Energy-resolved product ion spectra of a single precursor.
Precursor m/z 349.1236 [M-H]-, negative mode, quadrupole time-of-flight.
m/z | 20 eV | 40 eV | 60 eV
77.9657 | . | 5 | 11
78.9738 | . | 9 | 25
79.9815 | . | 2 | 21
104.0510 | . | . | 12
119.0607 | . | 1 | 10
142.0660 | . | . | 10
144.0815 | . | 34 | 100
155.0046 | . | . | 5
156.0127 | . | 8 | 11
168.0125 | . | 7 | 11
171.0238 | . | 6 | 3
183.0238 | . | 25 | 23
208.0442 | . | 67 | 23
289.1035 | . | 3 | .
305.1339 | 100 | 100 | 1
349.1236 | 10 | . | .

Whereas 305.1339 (C16H21N2O2S-) is the most intense fragment under gentle conditions, 144.0815 (C10H10N-) prevails under harsh ones.
Q: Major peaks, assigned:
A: 305.1339 C16H21N2O2S-, 208.0442 C10H10NO2S-, 168.0125 C7H6NO2S-, 156.0127 C6H6NO2S-, 144.0815 C10H10N-, 104.0510 C7H6N-, 79.9815 H2NO2S-, 78.9738 HNO2S-
Q: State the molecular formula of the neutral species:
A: C17H22N2O4S
Q: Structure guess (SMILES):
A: NS(=O)(=O)c1ccc(N2CCCC3(CC=CCC3)C2)c(C(=O)O)c1
Q: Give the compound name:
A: 2-{2-azaspiro[5.5]undec-8-en-2-yl}-5-sulfamoylbenzoic acid
